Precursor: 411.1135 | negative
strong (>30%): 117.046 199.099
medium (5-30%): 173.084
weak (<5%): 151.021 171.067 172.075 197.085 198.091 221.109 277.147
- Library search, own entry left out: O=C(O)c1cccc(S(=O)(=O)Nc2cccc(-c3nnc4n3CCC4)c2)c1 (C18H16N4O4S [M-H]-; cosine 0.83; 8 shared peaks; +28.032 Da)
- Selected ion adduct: [M-H]-
- What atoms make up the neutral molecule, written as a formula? C20H20N4O4S
- What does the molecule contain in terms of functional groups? carboxylic acid; aniline nitrogen; sulfonamide; benzene ring
- 2D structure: n1nc2n(c1-c1cccc(NS(=O)(=O)c3cc(C(=O)O)cc(C)c3C)c1)CCC2
- Instrument: Bruker timsTOF Pro 2
- Which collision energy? 60 eV
- Collision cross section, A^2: 193.9
